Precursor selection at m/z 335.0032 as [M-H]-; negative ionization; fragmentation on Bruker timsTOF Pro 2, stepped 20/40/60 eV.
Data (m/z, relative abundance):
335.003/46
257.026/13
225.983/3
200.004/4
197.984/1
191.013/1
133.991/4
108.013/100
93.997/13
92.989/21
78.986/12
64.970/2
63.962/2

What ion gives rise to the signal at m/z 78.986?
CH3O2S-
MolecularFormula:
C12H14Cl2N2O3S
Please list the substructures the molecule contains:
amide, sulfonamide, benzene ring, aryl chloride
Proposed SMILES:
CNS(=O)(=O)CC(=O)N1CCc2cc(Cl)cc(Cl)c2C1
